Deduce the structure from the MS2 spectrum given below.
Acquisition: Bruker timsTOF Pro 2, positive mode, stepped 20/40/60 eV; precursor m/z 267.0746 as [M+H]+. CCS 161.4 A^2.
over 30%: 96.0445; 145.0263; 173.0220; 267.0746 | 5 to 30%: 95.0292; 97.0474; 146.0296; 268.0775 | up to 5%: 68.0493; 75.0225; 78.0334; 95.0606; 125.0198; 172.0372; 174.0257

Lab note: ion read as [M+H]+, so M = 267.0746 - 1.0073 = 266.0673 Da.
Taking C13H9F3N2O from the 32 candidates at 10 ppm (+2.4 ppm error, RDBE 9).
Explaining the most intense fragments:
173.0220 C8H4F3O+, loss of C5H6N2
145.0263 C7H4F3+, loss of C6H6N2O
125.0198 C7H3F2+, loss of C6H7FN2O
Observed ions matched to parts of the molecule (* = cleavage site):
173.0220 *C(=O)c1cccc(C(F)(F)F)c1
145.0263 *c1cccc(C(F)(F)F)c1
Our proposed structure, N(C(=O)c1cccc(C(F)(F)F)c1)c1ccncc1, matches the formula C13H9F3N2O.
